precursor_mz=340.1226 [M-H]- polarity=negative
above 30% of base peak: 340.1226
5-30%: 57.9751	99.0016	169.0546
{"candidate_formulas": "C14H25F2NO2S2 (+1.2 ppm), C17H19N5OS (-3.4 ppm), C9H17F6N5O2 (+3.6 ppm); 27 CHNOPSFCl formulas within 5 ppm", "formula": "C17H19N5OS", "smiles": "n1(C)cc(CC(=O)NC2CN(c3nnc(C)s3)C2)c2ccccc21", "instrument": "Orbitrap ID-X", "collision_energy": "20% (normalized)"}
